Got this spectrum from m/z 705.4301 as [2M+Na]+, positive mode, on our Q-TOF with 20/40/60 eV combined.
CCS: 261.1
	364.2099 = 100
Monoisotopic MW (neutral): 341.2202. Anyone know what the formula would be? C18H31NO5. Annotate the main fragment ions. 364.2099 C18H31NNaO5+.
